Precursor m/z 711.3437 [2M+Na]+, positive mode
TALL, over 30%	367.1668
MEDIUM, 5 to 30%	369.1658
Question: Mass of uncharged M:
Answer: 344.1770
Question: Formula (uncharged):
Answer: C16H28N2O4S
Question: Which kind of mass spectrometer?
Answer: Bruker timsTOF Pro 2
Question: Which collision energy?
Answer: 20/40/60 eV combined
Question: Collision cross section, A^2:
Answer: 257.9
